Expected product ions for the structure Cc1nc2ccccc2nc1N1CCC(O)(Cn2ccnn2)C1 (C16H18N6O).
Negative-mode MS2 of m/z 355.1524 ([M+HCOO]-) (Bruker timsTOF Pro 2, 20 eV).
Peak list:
MINOR (≤ 5 %)	309.141
MODERATE (5–30 %)	355.151	309.149 [C16H17N6O-]	184.088 [C11H10N3-]	68.027 [C2H2N3-]
MAJOR (> 30 %)	226.099 [C13H12N3O-]
Ion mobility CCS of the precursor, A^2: 184.6
